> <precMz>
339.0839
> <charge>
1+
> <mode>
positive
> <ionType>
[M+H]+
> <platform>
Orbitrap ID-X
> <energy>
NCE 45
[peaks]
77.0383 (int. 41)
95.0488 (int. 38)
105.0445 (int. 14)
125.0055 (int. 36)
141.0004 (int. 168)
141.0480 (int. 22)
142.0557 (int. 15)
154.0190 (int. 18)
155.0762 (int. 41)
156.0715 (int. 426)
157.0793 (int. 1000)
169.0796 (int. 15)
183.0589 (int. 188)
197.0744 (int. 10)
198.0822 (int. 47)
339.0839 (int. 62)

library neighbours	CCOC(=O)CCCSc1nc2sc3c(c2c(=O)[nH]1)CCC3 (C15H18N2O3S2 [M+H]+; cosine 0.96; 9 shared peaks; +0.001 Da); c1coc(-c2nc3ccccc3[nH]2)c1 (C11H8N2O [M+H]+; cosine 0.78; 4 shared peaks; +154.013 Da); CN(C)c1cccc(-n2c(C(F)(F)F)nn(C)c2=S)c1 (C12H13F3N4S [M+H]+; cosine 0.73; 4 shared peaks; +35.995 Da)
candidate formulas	C15H18N2O3S2 (+2.2 ppm), C8H7F5N10 (-2.7 ppm), C11H17F2N4O2PS (-3.4 ppm); 56 CHNOPSFCl formulas within 5 ppm
formula	C15H18N2O3S2
diagnostic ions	77.0383 = phenyl
groups	amide, sulfone, benzene ring, thiazole
smiles	CC(C)(C)c1csc(NC(=O)CS(=O)(=O)c2ccccc2)n1
